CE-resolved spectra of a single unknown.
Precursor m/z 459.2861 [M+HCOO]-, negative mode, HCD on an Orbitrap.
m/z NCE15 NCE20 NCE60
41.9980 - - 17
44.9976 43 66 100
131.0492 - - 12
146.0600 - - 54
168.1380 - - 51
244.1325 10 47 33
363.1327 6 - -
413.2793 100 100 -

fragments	413.2793 C25H37N2O3-, 168.1380 C10H18NO-, 146.0600 C9H8NO-, 131.0492 C9H7O-, 41.9980 CNO-
formula	C25H38N2O3
class	Carboxylic acids and derivatives
smiles	CC(C)C1CCC(C(=O)NC(Cc2ccccc2)C(=O)NCC2CCOCC2)CC1
